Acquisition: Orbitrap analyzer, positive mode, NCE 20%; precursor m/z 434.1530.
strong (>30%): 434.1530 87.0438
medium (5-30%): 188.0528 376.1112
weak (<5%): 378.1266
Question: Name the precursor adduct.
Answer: [M+H]+
Question: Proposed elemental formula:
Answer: C24H23N3O3S
Question: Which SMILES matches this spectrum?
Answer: Cc1ccc(-c2csc(Cn3nc(CC4OCCCO4)c4ccccc4c3=O)n2)cc1
Question: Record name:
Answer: PHT-7.3
